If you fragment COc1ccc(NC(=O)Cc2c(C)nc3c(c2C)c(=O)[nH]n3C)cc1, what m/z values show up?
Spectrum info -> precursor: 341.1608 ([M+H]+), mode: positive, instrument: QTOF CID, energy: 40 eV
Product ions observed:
120.0811:3 (C8H10N+),175.0752:10,176.0821:16 (C9H10N3O+),177.0894:7,190.0978:100 (C10H12N3O+),191.1051:33,203.0697:5,218.0929:26 (C11H12N3O2+),323.1503:2 (C18H19N4O2+),326.1373:2 (C17H18N4O3+),341.1611:14 (C18H21N4O3+)
CCS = 186.8
